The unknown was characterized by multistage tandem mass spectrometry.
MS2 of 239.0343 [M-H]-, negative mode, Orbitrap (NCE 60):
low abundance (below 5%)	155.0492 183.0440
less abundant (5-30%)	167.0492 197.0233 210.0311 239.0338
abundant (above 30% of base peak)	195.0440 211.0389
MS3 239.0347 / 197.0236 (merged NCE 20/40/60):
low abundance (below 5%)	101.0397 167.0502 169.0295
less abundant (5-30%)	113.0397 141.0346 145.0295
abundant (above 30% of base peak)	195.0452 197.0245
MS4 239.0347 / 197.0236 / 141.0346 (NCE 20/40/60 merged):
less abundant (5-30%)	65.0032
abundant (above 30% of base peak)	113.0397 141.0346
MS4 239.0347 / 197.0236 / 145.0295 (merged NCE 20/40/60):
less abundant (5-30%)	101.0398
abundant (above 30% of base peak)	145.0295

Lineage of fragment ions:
C14H7O4-, minus C2H2O gives C12H5O3-, minus C2O2 gives C10H5O-
C14H7O4-, minus C2H2O gives C12H5O3-, minus C3O gives C9H5O2-
Formula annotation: C14H8O4
Name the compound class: Benzenoids / Anthracenes
NP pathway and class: Polyketides / Polycyclic aromatic polyketides
Connectivity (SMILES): O=C1c2ccccc2C(=O)c2c(O)cc(O)cc21
What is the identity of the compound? Xanthopurpurin
